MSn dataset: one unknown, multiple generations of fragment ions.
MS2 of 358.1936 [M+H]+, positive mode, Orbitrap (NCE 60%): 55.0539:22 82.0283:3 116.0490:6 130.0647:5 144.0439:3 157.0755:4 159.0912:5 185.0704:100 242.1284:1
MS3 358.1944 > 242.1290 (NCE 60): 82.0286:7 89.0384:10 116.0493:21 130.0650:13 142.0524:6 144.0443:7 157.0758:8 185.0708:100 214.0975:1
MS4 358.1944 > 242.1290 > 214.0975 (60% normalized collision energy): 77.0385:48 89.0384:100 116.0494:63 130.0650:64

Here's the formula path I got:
C20H28N3OS+ -(C6H12S)-> C14H16N3O+ -(C2H4)-> C12H12N3O+
FORMULA: C20H27N3OS
SMILES: Cc1cc(C(=O)NCCCSC2CCCCC2)n(-c2ccccc2)n1
NAME: N-[3-(CYCLOHEXYLSULFANYL)PROPYL]-3-METHYL-1-PHENYL-1H-PYRAZOLE-5-CARBOXAMIDE
